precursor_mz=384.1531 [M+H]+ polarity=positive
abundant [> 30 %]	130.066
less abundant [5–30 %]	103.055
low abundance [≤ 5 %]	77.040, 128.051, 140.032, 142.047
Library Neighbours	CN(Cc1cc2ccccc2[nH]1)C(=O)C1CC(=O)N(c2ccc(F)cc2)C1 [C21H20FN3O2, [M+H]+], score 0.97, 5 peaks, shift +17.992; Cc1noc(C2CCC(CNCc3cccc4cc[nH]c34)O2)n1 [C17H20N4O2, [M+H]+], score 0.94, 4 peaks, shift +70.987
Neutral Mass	383.1445
Formula	C21H19F2N3O2
Precursor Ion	C21H20F2N3O2+
Rdbe	13
Smiles	CN(Cc1cc2ccccc2[nH]1)C(=O)C1CC(=O)N(c2c(F)cccc2F)C1
Name	1-(2,6-difluorophenyl)-N-[(1H-indol-2-yl)methyl]-N-methyl-5-oxopyrrolidine-3-carboxamide
Instrument	Bruker timsTOF Pro 2
Collision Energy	60 eV
Ccs	181.3
